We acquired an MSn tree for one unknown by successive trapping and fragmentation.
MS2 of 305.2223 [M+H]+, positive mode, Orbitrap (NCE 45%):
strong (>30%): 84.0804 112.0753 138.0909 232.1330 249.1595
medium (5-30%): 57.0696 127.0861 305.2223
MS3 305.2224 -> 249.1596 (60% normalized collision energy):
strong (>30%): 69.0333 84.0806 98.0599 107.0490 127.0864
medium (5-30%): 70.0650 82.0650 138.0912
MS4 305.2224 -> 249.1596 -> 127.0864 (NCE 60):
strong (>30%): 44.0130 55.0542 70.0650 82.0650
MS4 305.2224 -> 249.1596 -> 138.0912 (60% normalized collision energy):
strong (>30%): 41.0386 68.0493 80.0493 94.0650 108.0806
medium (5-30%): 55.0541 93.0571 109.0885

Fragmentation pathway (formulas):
C18H29N2O2+ -(C4H8)-> C14H21N2O2+ -(C8H10O)-> C6H11N2O+
C18H29N2O2+ -(C4H8)-> C14H21N2O2+ -(C6H9NO)-> C8H12NO+
Molecular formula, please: C18H28N2O2
What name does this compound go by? N-tert-butyl-1-(3-phenoxypropyl)pyrrolidine-3-carboxamide
Putative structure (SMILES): CC(C)(C)NC(=O)C1CCN(CCCOc2ccccc2)C1
